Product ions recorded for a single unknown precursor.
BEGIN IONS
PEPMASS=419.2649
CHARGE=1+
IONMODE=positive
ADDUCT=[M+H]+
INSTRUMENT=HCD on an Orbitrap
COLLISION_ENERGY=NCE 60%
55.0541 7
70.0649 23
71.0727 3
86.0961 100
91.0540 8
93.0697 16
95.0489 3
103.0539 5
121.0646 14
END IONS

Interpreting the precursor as [M+H]+ gives M = 419.2649 - 1.0073, i.e. 418.2576 Da.
Against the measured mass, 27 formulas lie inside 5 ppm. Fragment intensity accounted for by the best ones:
C22H34N4O4 -0.9 ppm, 100%
C16H35N8O3P +1.6 ppm, 100%
C15H34N10O2S -2.6 ppm, 100%
C15H31FN10O3 +2.8 ppm, 100%
Coverage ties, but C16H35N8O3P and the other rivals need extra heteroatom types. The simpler C22H34N4O4 is right (-0.9 ppm; RDBE 8).
Assign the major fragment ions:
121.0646 C8H9O+, loss of C14H26N4O3
93.0697 C7H9+, loss of C15H26N4O4
91.0540 C7H7+, loss of C15H28N4O4
86.0961 C5H12N+, loss of C17H23N3O4
70.0649 C4H8N+, loss of C18H27N3O4; pyrrolinium (proline/pyrrolidine immonium)
Cleavage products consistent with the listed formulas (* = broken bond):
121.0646 *C(=O)C=CC=CC=CC
93.0697 *C=CC=CC=CC
91.0540 *C=CC=CC=CC
86.0961 *C(C(C)C)N(*)C
Can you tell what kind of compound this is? Organic acids and derivatives > Carboxylic acids and derivatives > Amino acids, peptides, and analogues
Record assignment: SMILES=CC=CC=CC=CC(=O)N(C)C(C(=O)NC(C)C(=O)N1CCCC1C(N)=O)C(C)C; formula=C22H34N4O4
